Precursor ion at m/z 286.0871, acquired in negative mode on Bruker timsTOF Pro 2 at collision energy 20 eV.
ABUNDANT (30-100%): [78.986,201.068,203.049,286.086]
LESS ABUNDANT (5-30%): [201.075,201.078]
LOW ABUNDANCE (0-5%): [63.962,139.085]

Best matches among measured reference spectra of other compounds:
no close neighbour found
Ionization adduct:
[M-H]-
So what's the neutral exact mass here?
287.0940
Formula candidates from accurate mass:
C11H14F5NO2 (-0.3 ppm), C11H17N3O4S (+1.4 ppm), C12H13N7S (-3.3 ppm), C10H20Cl2FN3O (-8.3 ppm); 40 CHNOPSFCl formulas within 10 ppm
Formula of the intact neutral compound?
C11H17N3O4S
Assigned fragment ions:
203.049 C7H11N2O3S-; 78.986 CH3O2S-; 63.962 O2S-
Annotation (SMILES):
Cc1cc(C(=O)NC2CCCN(S(C)(=O)=O)C2)on1
